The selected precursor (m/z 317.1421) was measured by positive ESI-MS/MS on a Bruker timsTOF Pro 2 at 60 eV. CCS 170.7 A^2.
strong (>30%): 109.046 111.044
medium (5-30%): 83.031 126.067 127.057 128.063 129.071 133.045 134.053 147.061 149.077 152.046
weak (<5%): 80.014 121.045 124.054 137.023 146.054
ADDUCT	[M+H]+
NEUTRAL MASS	316.1336
PRECURSOR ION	C16H18FN4O2+
FRAGMENTS	152.046 C6H6N3O2+, 149.077 C10H10F+, 147.061 C10H8F+, 134.053 C9H7F+, 133.045 C9H6F+, 121.045 C8H6F+, 109.046 C7H6F+
DIAGNOSTIC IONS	109.046 = fluorobenzyl
FORMULA	C16H17FN4O2
RDBE	10
GROUPS	methoxy; urea; benzene ring; pyrrolidine; aryl fluoride
SMILES	COc1ccc(NC(=O)N2CCCC2c2ccc(F)cc2)nn1
